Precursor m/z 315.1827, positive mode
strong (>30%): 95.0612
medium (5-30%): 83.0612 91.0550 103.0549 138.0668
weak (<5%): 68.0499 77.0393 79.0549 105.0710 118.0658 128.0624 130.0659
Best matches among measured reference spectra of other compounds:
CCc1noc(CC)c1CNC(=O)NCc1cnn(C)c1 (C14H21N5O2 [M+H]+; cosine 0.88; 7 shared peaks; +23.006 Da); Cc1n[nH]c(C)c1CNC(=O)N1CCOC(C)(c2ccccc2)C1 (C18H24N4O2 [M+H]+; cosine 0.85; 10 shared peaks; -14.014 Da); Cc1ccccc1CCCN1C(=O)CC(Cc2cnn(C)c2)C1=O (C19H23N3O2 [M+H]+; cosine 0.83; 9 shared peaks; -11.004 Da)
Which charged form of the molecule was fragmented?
[M+H]+
Proposed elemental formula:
C17H22N4O2
Write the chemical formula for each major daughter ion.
138.0668 C6H8N3O+; 103.0549 C8H7+; 95.0612 C5H7N2+; 91.0550 C7H7+; 83.0612 C4H7N2+
Structure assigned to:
2-methyl-N-[(1-methyl-1H-pyrazol-4-yl)methyl]-6-phenylmorpholine-4-carboxamide
Give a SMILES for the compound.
CC1CN(C(=O)NCc2cnn(C)c2)CC(c2ccccc2)O1
Instrument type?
Bruker timsTOF Pro 2
Which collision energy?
60 eV
CCS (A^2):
188.6
